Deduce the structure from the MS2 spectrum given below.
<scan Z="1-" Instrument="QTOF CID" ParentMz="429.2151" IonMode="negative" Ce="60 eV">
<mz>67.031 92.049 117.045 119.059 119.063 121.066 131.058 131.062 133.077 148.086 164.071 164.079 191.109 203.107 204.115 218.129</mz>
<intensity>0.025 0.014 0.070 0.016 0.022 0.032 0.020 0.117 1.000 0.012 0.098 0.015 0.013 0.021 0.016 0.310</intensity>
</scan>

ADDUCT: [M+HCOO]-
FORMULA: C21H28N4O3
SMILES: COCc1ccc(C(=O)NCC2CCn3ncc(C(=O)NC(C)C)c3C2)cc1
